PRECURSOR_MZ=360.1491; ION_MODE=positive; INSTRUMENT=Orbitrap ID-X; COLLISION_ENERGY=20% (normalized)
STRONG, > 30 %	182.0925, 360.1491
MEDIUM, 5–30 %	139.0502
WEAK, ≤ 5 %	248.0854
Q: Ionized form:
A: [M+H]+
Q: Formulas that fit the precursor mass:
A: C9H23ClFN9OS (-0.2 ppm), C17H21N5O2S (+0.6 ppm), C14H22FN5O3S (-2.5 ppm); 33 CHNOPSFCl formulas within 5 ppm
Q: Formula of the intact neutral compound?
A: C17H21N5O2S
Q: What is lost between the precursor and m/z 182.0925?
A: C9H10N2S
Q: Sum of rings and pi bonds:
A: 10
Q: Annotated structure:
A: COc1nn(C)cc1C(=O)NCCn1nc(C)c(-c2cccs2)c1C
